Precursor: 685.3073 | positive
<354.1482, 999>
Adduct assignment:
[2M+Na]+
What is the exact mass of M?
331.1584
State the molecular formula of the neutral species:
C19H22FNO3
Which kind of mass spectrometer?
Bruker timsTOF Pro 2
CE:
40 eV
Collision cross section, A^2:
248.6
